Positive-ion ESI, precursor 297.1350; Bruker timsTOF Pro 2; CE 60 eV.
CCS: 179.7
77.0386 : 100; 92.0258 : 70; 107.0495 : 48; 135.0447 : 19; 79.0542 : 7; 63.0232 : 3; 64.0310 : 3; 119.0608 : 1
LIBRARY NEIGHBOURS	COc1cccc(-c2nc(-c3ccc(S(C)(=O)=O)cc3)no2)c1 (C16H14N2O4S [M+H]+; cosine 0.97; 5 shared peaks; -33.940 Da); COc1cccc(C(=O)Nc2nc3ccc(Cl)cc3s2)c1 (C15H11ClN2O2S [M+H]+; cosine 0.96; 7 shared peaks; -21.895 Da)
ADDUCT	[M+H]+
NEUTRAL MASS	296.1273
FORMULA	C16H16N4O2
FRAGMENTS	135.0447 C8H7O2+; 107.0495 C7H7O+; 77.0386 C6H5+
SMILES	COc1cccc(C(=O)NCCNc2ccc(C#N)nc2)c1
